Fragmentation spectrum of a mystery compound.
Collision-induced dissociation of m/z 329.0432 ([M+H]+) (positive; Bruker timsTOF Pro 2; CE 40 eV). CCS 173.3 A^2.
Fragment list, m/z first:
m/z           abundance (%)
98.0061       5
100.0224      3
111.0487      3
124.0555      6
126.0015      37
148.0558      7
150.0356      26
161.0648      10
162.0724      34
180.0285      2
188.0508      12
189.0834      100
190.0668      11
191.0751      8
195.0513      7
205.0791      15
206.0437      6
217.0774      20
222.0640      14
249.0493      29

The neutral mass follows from [M+H]+ as 329.0432 - 1.0073 = 328.0359 Da.
formula_candidates=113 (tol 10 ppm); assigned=C13H13FN2O3S2; error=+2.3 ppm; rdbe=8
Fragment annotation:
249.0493 C12H10FN2OS+, loss of CH4O2S
222.0640 C11H11FN2S+, loss of C2H3O3S
205.0791 C11H13N2S+, loss of C2HFO3S
150.0356 C8H5FNO+, loss of C5H9NO2S2
124.0555 C7H7FN+, loss of C6H7NO3S2
98.0061 C4H4NS+, loss of C9H10FNO3S
Substructure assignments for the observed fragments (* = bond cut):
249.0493 *Cc1cc(F)ccc1NC(=O)c1scnc1C
150.0356 *Cc1cc(F)ccc1NC(*)=O
124.0555 *Cc1cc(F)ccc1N*
98.0061 *c1scnc1C
Taken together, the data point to Cc1ncsc1C(=O)Nc1ccc(F)cc1CS(C)(=O)=O (C13H13FN2O3S2).
